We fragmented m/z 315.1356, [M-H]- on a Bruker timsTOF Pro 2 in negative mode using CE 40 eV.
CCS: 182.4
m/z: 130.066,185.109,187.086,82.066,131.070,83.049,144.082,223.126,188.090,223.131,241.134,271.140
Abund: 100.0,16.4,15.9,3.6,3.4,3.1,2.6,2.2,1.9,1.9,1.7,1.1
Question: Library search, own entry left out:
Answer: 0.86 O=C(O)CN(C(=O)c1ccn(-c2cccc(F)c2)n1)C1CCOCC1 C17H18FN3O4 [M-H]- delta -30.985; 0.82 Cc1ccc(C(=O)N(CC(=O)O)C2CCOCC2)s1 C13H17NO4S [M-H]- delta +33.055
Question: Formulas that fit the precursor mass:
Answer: C17H20N2O4 (+1.8 ppm), C10H17F5N6 (-1.9 ppm), C18H16N6 (-2.4 ppm), C15H22F2N2OS (+2.5 ppm), C10H17FN8O3 (+6.7 ppm); 46 CHNOPSFCl formulas within 10 ppm
Question: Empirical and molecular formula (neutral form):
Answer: C17H20N2O4
Question: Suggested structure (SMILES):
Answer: Cn1ccc2c(C(=O)N(CC(=O)O)C3CCOCC3)cccc21
